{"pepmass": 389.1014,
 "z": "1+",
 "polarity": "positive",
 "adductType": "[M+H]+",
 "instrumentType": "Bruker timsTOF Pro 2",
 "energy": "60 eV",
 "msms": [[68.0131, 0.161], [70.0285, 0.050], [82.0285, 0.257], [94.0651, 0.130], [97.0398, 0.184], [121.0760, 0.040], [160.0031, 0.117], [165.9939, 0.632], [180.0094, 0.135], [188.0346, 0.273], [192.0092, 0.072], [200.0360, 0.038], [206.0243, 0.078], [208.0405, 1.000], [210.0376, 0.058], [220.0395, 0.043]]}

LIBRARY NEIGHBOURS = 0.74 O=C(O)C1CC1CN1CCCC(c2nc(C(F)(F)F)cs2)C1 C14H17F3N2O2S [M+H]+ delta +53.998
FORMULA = C14H15F3N6O2S
FRAGMENTS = 208.0405 C8H9F3NS+; 206.0243 C8H7F3NS+; 180.0094 C6H5F3NS+; 165.9939 C5H3F3NS+; 160.0031 C6H4F2NS+; 94.0651 C6H8N+; 82.0285 C4H4NO+; 68.0131 C3H2NO+
GROUPS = amide, piperidine, thiazole, trifluoromethyl
SMILES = NC(=O)Cn1cc(C(=O)N2CCCC(c3nc(C(F)(F)F)cs3)C2)nn1
